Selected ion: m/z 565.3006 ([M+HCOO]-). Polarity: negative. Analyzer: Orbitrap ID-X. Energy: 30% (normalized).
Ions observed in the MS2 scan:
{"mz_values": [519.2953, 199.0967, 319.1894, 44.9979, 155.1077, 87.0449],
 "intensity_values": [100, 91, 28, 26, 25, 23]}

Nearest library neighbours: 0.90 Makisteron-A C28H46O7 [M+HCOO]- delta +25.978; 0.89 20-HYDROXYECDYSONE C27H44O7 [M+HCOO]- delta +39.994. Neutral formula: C29H44O8. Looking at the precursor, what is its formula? C30H45O10-. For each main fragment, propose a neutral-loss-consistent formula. 519.2953 C29H43O8-, 319.1894 C19H27O4-, 199.0967 C10H15O4-.
